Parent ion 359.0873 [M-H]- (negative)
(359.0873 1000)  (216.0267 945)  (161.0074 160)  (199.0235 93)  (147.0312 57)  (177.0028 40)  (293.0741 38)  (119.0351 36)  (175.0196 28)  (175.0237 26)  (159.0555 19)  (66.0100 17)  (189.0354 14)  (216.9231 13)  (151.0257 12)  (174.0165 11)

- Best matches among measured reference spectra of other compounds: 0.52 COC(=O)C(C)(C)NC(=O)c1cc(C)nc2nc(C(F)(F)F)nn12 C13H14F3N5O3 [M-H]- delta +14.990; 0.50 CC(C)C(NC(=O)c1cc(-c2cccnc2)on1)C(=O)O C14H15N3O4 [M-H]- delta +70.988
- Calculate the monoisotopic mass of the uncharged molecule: 360.0946
- Write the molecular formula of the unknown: C16H11F3N6O
- Key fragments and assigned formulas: 199.0235 C7H2F3N4-, 147.0312 C6H3N4O-, 119.0351 C5H3N4-
- Which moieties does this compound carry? benzene ring; pyrazole; pyrimidine; trifluoromethyl
- Propose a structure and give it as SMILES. Cc1cc(Oc2ccc(-n3cccn3)cc2)n2nc(C(F)(F)F)nc2n1
- Instrument: Bruker timsTOF Pro 2
- CE: stepped 20/40/60 eV
- CCS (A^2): 181.4
